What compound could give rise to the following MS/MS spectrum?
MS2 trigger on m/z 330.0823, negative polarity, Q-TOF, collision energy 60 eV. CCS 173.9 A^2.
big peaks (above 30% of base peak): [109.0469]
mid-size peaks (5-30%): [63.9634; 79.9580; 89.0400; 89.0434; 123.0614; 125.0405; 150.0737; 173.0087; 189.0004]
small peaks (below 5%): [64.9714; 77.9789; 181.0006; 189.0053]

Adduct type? [M-H]-. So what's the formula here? C14H18FNO5S. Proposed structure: Cc1ccc(S(=O)(=O)N2CC(C)(C)OCC2C(=O)O)cc1F.
